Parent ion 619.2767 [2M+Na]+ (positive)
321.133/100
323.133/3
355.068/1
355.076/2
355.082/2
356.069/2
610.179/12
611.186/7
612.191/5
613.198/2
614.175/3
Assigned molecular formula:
C16H18N4O2
Compute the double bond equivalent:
10
Instrument:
Bruker timsTOF Pro 2
CE:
20 eV
Collision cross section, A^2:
229.4
